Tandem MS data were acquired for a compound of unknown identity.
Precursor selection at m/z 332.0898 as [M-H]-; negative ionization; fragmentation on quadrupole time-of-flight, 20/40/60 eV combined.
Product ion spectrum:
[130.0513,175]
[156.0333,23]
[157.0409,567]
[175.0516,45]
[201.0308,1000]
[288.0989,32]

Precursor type [M-H]-; M(neutral) = 332.0898 + 1.0073 = 333.0971 Da.
Accurate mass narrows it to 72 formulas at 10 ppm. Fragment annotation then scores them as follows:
C8H12F5N7O2 -0.6 ppm, 100%
C16H11N7O2 -1.0 ppm, 100%
C15H15N3O6 +3.0 ppm, 100%
Tie-break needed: C15H15N3O6 = C16H11N7O2 on fragment coverage. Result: C15H15N3O6 (+3.0 ppm, RDBE 10).
Observed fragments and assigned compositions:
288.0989 C14H14N3O4-, loss of carbon dioxide (CO2)
201.0308 C10H5N2O3-, loss of C5H9NO3
175.0516 C9H7N2O2-, loss of C6H7NO4
157.0409 C9H5N2O-, loss of C6H9NO5
130.0513 C5H8NO3-, loss of C10H6N2O3
Compound: O=C(O)C1COCCN1C(=O)Cn1c(=O)[nH]c2ccccc2c1=O; Formula: C15H15N3O6
